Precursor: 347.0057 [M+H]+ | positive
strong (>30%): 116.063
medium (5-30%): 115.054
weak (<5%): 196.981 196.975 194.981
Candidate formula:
C12H15BrN2O3S
Label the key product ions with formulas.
116.063 C9H8+, 115.054 C9H7+
List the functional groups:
amide; sulfonamide; benzene ring; aryl bromide
Which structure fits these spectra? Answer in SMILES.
NS(=O)(=O)CCNC(=O)C1(c2ccc(Br)cc2)CC1
MS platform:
Bruker timsTOF Pro 2
Collision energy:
40 eV
Collision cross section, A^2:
169.4
